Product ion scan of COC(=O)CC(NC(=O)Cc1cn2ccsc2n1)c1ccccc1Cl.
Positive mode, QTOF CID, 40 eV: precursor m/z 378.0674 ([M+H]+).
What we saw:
Abundant (> 30 %): 137.017 155.027 165.012
Less abundant (5–30 %): 182.039
Low abundance (≤ 5 %): 164.028 140.026 111.002
Collision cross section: 187.5
